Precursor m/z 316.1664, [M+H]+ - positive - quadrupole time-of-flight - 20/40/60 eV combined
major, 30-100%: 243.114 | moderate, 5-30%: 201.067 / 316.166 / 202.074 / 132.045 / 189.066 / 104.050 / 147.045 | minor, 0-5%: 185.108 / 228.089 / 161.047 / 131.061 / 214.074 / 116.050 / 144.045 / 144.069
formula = C17H21N3O3
smiles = CCCC(NC(=O)CC)c1nc(-c2ccc3c(c2)OCO3)c[nH]1
name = N-{1-[4-(1,3-dioxaindan-5-yl)-1H-imidazol-2-yl]butyl}propanamide
